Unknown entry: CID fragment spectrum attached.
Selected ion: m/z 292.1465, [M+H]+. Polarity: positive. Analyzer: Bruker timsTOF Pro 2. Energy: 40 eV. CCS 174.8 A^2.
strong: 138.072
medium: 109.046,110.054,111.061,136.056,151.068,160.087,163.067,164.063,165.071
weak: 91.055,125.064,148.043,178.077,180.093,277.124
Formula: C15H18FN3O2
Smiles: Cc1cc(F)cc(NCc2noc(C3CCOCC3)n2)c1
